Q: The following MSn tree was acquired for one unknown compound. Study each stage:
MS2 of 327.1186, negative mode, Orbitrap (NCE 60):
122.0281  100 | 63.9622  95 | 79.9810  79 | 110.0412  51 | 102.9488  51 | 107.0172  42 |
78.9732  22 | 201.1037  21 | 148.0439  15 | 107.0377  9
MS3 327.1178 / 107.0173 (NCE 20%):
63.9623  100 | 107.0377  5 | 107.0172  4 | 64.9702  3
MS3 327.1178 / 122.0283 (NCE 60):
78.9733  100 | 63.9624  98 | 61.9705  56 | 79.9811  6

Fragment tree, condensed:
C15H20FN2O3S-, minus C12H13FN2O gives C3H7O2S-
C15H20FN2O3S-, minus C12H12FNO gives C3H8NO2S-
Precursor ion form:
[M-H]-
What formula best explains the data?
C15H21FN2O3S
Compound:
N-(2-fluorophenyl)-1-(propylsulfonyl)-4-piperidinecarboxamide
Propose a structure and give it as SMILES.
S(=O)(=O)(CCC)N1CCC(C(=O)Nc2ccccc2F)CC1
